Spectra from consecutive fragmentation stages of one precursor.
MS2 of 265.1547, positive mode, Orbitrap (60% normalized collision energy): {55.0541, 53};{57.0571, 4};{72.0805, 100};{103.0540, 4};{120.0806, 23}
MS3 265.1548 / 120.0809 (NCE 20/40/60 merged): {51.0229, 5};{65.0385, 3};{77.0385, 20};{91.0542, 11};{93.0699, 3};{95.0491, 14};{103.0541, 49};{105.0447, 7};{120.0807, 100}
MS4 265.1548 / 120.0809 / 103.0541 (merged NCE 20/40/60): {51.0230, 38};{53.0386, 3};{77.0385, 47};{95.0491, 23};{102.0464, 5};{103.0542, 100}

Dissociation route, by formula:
C14H21N2O3+, minus C6H11NO3 gives C8H10N+, minus H3N gives C8H7+
Adduct: [M+H]+
Formula: C14H20N2O3
Class: Amino acids, peptides, and analogues
Name: H-val-phe-oh
Smiles: OC(=O)C(Cc1ccccc1)NC(=O)C(N)C(C)C
